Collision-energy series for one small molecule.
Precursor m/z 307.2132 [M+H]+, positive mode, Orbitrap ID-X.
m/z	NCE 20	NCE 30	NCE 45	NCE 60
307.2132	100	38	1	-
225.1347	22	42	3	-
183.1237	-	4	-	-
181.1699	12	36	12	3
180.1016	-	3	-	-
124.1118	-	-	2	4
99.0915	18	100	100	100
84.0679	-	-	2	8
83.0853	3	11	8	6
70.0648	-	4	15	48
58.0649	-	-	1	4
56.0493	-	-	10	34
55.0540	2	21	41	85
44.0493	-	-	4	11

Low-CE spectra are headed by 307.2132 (C16H27N4O2+); high-CE spectra are headed by 99.0915 (C5H11N2+).
1. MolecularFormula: C16H26N4O2
2. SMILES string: Cc1cc(NC(=O)CN2CCN(CC3(C)CCC3)CC2)no1
